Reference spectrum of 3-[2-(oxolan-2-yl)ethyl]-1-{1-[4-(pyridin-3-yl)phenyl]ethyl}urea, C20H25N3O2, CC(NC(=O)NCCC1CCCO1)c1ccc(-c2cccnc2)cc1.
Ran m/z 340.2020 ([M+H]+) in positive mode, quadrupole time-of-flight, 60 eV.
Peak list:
182.096	999 C13H12N+
155.074	630 C11H9N+
167.074	407 C12H9N+
181.078	229 C12H9N2+
225.103	198 C14H13N2O+
180.081	69 C13H10N+
154.067	58 C11H8N+
199.124	24 C13H15N2+
CCS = 198.5
